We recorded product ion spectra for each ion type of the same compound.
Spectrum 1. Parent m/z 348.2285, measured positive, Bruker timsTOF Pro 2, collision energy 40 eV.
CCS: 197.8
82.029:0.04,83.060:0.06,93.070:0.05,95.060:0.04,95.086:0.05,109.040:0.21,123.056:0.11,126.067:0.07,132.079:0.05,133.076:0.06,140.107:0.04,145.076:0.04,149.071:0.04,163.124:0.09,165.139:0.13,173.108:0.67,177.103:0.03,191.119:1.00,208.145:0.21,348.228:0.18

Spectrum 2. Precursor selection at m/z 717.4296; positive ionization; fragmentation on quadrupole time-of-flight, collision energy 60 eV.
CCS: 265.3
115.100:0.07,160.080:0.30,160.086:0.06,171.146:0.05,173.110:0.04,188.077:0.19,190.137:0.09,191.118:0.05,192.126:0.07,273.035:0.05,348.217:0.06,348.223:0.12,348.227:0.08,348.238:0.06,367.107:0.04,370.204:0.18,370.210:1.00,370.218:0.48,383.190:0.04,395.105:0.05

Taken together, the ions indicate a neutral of 347.2212 from 348.2285 as [M+H]+, 347.2202 from 717.4296 as [2M+Na]+.
{"formula": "C19H29N3O3", "fragments": "from the [M+H]+ precursor, 208.145 C11H18N3O+, 191.119 C11H15N2O+, 173.108 C11H13N2+, 165.139 C10H17N2+, 109.040 C5H5N2O+", "smiles": "Cn1cc(C(=O)NC2CCOC3(CCOC3)C2)c(C2CCCCC2)n1", "name": "3-cyclohexyl-N-{2,6-dioxaspiro[4.5]decan-9-yl}-1-methyl-1H-pyrazole-4-carboxamide"}
